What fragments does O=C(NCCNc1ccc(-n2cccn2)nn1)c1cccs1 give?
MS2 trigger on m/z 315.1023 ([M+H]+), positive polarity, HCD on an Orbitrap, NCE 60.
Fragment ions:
Tall: 110.990 [C5H3OS+], 154.032 [C7H8NOS+]. Medium: 188.093 [C9H10N5+]. Short: 162.077 [C7H8N5+], 120.055 [C6H6N3+].
